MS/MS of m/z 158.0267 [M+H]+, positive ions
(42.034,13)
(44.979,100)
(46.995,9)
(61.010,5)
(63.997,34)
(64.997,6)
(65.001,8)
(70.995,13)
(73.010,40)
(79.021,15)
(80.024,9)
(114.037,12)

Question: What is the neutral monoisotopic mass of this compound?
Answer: 157.0197
Question: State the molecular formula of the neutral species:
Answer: C6H7NO2S
Question: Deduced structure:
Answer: Cc1nc(C)c(C(=O)O)s1
Question: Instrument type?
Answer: Orbitrap ID-X
Question: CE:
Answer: NCE 60
